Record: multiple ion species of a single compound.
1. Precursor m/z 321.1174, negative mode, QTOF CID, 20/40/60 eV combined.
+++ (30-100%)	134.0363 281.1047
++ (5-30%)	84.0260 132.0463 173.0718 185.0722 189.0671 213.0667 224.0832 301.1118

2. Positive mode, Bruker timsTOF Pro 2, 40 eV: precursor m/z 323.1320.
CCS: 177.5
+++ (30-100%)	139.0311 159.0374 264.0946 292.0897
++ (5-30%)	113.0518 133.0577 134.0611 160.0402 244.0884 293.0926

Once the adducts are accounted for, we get 322.1247 from 321.1174 as [M-H]-, 322.1247 from 323.1320 as [M+H]+.
Formula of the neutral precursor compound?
C15H16F2N4O2
Peak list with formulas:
from the [M-H]- precursor, 301.1118 C15H14FN4O2-; 281.1047 C15H13N4O2-; 224.0832 C13H10N3O-; 189.0671 C10H9N2O2-; 134.0363 C6H4N3O-
Report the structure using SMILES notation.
CNC(=O)c1ccc(C)c(NC(=O)c2ccnn2CC(F)F)c1
